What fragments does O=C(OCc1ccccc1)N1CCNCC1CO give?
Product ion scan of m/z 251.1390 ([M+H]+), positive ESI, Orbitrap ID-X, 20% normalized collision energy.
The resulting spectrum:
(251.1386,6) | (207.1489,35) | (115.0864,5) | (99.0915,5) | (91.0540,100) | (85.0759,3)
